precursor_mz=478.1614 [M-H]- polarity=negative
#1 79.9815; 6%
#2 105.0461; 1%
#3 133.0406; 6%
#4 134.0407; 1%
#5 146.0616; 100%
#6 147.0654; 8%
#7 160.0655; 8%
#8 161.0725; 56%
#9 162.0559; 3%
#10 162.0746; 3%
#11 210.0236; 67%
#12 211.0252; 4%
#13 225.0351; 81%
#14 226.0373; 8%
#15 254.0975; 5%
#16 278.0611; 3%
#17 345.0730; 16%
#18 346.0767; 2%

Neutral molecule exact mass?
479.1679
Which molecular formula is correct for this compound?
C26H26FN3O3S
Annotate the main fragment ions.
210.0236 C9H8NO3S-, 146.0616 C9H8NO-, 79.9815 H2NO2S-
Can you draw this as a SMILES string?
O=C1CCc2cc(S(=O)(=O)NC3CN(Cc4ccccc4)CC3c3ccc(F)cc3)ccc2N1
Common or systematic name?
rac-N-[(3R,4S)-1-benzyl-4-(4-fluorophenyl)pyrrolidin-3-yl]-2-oxo-1,2,3,4-tetrahydroquinoline-6-sulfonamide
Which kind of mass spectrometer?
Bruker timsTOF Pro 2
Energy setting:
60 eV
Collision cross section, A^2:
216.9
